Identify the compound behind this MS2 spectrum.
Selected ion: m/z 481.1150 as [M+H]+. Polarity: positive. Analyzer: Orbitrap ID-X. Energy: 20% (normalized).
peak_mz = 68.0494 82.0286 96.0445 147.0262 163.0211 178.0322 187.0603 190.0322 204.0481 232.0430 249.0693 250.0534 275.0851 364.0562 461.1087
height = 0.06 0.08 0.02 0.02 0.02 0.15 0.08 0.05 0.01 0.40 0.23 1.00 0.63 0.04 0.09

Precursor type [M+H]+; M(neutral) = 481.1150 - 1.0073 = 480.1077 Da.
Formula: C21H19F3N4O4S, -0.4 ppm, RDBE 13 (one of 224 candidates at 5 ppm).
Fragment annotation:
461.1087 C21H19F2N4O4S+, loss of hydrogen fluoride (FH)
275.0851 C14H15N2O2S+, loss of C7H5F3N2O2
249.0693 C12H13N2O2S+, loss of C9H7F3N2O2
232.0430 C12H10NO2S+, loss of C9H10F3N3O2
82.0286 C4H4NO+, loss of C17H16F3N3O3S
Product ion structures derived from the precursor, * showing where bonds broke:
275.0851 *CCNC(=O)c1ccccc1SCc1cc(C)no1
249.0693 *NC(=O)c1ccccc1SCc1cc(C)no1
232.0430 *C(=O)c1ccccc1SCc1cc(C)no1
82.0286 *c1cc(C)no1
Confirmed: Cc1cc(CSc2ccccc2C(=O)NCCNc2ccc(C(F)(F)F)cc2[N+](=O)[O-])on1 (C21H19F3N4O4S).
